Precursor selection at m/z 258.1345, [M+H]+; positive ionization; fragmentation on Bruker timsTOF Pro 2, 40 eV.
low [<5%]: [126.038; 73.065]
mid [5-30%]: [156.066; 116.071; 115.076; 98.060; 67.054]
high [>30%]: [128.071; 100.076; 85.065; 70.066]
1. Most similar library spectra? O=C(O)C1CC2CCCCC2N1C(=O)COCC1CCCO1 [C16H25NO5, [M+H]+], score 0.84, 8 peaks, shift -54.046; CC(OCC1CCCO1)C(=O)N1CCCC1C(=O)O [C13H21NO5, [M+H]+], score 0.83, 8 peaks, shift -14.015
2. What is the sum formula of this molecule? C12H19NO5
3. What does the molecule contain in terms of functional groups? carboxylic acid, amide, pyrrolidine
4. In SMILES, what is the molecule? C1CCC(C(=O)O)N1C(=O)COCC1CCCO1
